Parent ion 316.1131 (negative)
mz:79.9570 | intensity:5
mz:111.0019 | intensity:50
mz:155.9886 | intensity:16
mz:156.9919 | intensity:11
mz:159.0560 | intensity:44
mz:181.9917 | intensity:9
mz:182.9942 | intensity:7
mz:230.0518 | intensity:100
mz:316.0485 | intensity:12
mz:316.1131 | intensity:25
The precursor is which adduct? [M-H]-
Monoisotopic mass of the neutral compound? 317.1198
Formulas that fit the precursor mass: C11H22F3N3S2 (-1.1 ppm), C13H20FN3O3S (-1.8 ppm), C16H19N3O2S (+1.8 ppm), C11H14F3N7O (-2.6 ppm); 23 CHNOPSFCl formulas within 5 ppm
Deduce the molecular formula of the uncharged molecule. C16H19N3O2S
Structure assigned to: 3-methyl-N-[5-(4-morpholinylmethyl)-1,3-thiazol-2-yl]benzamide
Structure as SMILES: Cc1cccc(C(=O)Nc2ncc(CN3CCOCC3)s2)c1
Instrument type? Orbitrap ID-X
CE: NCE 45%
